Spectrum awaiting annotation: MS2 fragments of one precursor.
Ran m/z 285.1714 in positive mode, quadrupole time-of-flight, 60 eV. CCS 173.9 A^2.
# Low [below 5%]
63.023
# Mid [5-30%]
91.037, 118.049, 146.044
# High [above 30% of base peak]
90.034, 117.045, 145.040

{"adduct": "[M+H]+", "formula": "C16H20N4O", "smiles": "O=C(c1ccc2[nH]ncc2c1)N1CCN(CC2CC2)CC1"}
